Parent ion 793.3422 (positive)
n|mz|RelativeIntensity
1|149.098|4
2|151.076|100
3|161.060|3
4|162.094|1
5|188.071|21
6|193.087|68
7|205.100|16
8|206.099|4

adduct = [2M+H]+
neutral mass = 396.1685
formula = C22H24N2O5
name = methyl 3-[(1-acetyl-2,3-dihydro-1H-indol-5-yl)formamido]-3-(4-methoxyphenyl)propanoate
smiles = COC(=O)CC(NC(=O)c1ccc2c(c1)CCN2C(C)=O)c1ccc(OC)cc1
instrument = Bruker timsTOF Pro 2
collision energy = 60 eV
ccs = 282.0
